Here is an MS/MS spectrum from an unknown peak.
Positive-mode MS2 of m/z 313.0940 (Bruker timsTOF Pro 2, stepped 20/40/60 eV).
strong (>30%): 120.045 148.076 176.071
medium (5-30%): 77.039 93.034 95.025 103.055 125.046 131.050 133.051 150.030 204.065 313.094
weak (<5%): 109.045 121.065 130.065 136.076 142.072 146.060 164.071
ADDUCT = [M+H]+
PRECURSOR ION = C15H13N4O4+
DIAGNOSTIC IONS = 77.039 = phenyl
FORMULA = C15H12N4O4
GROUPS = lactam, benzene ring
SMILES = CC1Oc2ccccc2N(Cc2nc(-c3cocn3)no2)C1=O
